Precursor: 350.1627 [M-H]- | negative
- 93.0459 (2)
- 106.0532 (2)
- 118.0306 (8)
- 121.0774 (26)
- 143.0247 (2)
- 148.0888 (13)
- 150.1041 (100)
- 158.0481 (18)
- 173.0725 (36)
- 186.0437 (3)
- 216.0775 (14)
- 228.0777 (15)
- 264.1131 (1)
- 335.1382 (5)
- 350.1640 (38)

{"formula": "C19H21N5O2", "fragments": "173.0725 C10H9N2O-; 150.1041 C8H12N3-; 121.0774 C7H9N2-", "groups": "amide, methoxy, benzene ring, piperidine, imidazole, pyrazole", "smiles": "COc1cccc(-c2cc(C(=O)N3CCC(c4ncc[nH]4)CC3)[nH]n2)c1", "instrument": "Bruker timsTOF Pro 2", "collision_energy": "40 eV", "ccs": "190.0"}
